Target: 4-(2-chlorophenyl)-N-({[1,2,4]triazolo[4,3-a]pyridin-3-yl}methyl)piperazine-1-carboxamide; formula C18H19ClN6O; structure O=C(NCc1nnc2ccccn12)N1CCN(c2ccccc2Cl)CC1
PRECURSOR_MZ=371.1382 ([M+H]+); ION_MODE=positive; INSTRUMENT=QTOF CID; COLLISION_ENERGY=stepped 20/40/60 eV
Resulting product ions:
#M/Z, I(rel) %
78.035, 4
93.046, 3
118.066, 2
119.073, 2
120.056, 3
132.056, 69
154.043, 10
175.062, 100
197.085, 48
223.064, 6
371.139, 15
Collision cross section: 191.3
